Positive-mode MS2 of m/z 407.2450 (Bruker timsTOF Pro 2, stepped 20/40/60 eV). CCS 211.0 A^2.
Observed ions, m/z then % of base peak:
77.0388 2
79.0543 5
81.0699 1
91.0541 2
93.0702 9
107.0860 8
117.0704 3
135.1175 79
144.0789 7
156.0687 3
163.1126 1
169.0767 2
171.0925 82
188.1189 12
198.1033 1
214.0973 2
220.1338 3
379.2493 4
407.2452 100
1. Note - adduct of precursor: [M+H]+
2. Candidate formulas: C18H36Cl2N6 (-0.3 ppm), C16H32ClFN8O (+1.4 ppm), C24H30N4O2 (+2.1 ppm), C16H31F5N4O2 (+2.5 ppm), C12H27F5N10 (+9.1 ppm); 56 CHNOPSFCl formulas within 10 ppm
3. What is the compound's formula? C24H30N4O2
4. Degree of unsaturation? 12
5. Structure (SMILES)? C12(C(=O)NCC(=O)NC(C)c3ccc(-n4ccnc4)cc3)CC3CC(CC(C3)C1)C2
